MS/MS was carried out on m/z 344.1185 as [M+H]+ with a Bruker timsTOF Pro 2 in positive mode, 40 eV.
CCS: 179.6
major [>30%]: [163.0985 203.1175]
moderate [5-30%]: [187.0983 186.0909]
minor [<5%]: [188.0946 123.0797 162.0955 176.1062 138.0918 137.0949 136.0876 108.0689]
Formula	C16H17N5O2S
Smiles	Cc1cc(C)nc(-n2nc(C)cc2NS(=O)(=O)c2ccccc2)n1
